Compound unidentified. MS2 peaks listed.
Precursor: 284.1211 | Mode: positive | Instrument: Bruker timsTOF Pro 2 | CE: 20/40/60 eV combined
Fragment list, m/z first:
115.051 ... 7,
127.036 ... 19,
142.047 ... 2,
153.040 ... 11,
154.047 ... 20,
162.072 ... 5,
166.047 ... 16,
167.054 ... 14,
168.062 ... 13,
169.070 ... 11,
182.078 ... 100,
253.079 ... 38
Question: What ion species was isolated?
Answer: [M+H]+
Question: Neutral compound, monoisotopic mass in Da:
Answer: 283.1132
Question: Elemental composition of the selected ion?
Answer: C13H16F2N3O2+
Question: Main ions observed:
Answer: 253.079 C12H11F2N2O2+, 182.078 C10H10F2N+, 168.062 C9H8F2N+, 167.054 C9H7F2N+, 166.047 C9H6F2N+, 154.047 C8H6F2N+, 153.040 C8H5F2N+, 127.036 C7H5F2+
Question: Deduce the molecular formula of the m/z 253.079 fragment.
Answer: C12H11F2N2O2+
Question: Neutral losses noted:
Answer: CH5N (methylamine) to 253.079
Question: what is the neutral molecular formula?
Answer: C13H15F2N3O2
Question: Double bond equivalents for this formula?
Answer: 7
Question: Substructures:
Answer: amide; aniline nitrogen; urea; benzene ring; aryl fluoride
Question: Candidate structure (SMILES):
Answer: CNC(=O)NC(=O)CN1CCCc2cc(F)c(F)cc21
